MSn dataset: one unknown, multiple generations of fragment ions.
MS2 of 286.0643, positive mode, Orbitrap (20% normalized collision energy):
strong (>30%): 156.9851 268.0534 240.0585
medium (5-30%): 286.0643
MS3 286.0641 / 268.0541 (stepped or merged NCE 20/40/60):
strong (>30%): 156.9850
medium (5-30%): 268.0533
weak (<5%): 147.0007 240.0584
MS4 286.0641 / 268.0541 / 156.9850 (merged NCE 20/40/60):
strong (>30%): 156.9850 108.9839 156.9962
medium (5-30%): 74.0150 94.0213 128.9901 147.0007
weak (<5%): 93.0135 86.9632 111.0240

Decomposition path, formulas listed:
C13H14ClFNO3+, minus H2O gives C13H12ClFNO2+, minus C6H9NO gives C7H3ClFO+
Adduct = [M+H]+
Formula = C13H13ClFNO3
Name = 1-(2-chloro-6-fluorobenzoyl)piperidine-3-carboxylic acid
Smiles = O=C(O)C1CCCN(C(=O)c2c(F)cccc2Cl)C1
